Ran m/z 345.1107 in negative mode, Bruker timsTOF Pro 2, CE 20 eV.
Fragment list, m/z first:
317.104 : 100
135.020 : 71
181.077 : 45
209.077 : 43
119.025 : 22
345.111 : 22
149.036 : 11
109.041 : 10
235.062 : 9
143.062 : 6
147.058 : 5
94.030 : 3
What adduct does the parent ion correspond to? [M-H]-. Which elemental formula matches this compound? C18H14N6O2. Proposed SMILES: Cc1c(C(=O)Nc2ncccc2O)nnn1-c1cccc2ncccc12.
